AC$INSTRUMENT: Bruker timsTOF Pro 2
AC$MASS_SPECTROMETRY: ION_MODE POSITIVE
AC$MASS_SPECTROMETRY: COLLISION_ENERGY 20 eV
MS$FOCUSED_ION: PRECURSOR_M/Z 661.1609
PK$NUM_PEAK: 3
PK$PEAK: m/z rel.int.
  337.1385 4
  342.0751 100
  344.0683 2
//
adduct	[2M+Na]+
neutral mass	319.0854
formula	C14H16F3NO2S
